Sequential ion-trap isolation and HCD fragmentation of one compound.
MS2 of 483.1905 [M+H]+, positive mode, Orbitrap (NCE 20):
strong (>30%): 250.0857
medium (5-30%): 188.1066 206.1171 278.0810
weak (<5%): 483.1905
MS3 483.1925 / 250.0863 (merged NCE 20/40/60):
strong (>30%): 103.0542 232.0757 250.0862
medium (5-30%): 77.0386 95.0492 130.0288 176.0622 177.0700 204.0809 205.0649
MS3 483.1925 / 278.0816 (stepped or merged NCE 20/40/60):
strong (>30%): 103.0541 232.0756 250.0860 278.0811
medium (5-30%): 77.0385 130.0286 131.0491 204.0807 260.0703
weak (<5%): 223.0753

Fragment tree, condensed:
C29H27N2O5+, minus C13H15NO3 gives C16H12NO2+
C29H27N2O5+, minus C12H15NO2 gives C17H12NO3+
formula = C29H26N2O5
smiles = O=C1c2ccccc2C(=O)N1C(Cc1ccccc1)C(=O)OC1C(=O)N(c2ccccc2)CC1(C)C
